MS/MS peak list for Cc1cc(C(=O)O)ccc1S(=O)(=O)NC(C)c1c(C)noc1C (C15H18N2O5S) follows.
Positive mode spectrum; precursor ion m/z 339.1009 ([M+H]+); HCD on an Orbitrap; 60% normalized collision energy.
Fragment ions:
43.018;0.157
53.038;0.048
55.054;0.043
56.049;0.046
67.041;0.046
79.054;0.188
80.049;0.069
82.065;1.000
89.038;0.081
95.049;0.158
98.060;0.066
107.049;0.193
107.060;0.053
122.060;0.042
123.044;0.052
124.075;0.165
125.071;0.087
134.060;0.063
135.044;0.239
198.022;0.117
